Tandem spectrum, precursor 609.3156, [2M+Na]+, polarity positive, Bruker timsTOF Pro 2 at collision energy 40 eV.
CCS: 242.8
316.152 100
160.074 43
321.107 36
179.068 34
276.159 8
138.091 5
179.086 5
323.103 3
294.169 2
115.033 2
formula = C16H23NO4
precursor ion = C32H46N2NaO8+
smiles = CCOc1ccccc1NC(=O)CC(CC)(CC)C(=O)O
name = 3-[(2-ethoxyphenyl)carbamoyl]-2,2-diethylpropanoic acid
